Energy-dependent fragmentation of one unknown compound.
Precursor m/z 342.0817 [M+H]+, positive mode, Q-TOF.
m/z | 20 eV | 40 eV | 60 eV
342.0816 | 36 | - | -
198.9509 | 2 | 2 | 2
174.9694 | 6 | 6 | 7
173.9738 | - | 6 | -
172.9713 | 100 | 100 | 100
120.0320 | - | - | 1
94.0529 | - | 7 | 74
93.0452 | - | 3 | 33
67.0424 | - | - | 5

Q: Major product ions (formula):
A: 172.9713 C5H6BrN2+, 94.0529 C5H6N2+, 93.0452 C5H5N2+
Q: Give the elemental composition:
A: C14H20BrN3O2
Q: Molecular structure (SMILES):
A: CC1(C)CC(NC(=O)Nc2ccncc2Br)C(C)(C)O1
